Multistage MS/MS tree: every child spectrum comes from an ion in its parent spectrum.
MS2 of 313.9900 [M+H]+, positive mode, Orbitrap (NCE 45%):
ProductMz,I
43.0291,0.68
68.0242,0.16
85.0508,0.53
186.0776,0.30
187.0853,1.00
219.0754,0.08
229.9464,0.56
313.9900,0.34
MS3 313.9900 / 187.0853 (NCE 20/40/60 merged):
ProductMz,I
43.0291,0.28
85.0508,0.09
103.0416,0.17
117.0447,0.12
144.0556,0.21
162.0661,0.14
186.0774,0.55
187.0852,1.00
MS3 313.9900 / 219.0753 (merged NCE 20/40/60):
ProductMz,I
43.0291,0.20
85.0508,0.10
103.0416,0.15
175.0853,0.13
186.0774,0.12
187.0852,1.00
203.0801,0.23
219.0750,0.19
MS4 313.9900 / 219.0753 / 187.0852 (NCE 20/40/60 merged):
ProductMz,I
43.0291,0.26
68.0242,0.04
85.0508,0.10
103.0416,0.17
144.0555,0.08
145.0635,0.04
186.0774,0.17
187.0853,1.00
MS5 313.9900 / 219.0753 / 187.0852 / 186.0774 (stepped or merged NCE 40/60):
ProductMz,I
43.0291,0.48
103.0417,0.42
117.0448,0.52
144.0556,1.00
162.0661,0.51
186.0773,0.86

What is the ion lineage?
C9H9IN5+, minus I gives C9H9N5+
formula: C9H8IN5
smiles: Nc1nc(N)nc(-c2ccc(I)cc2)n1
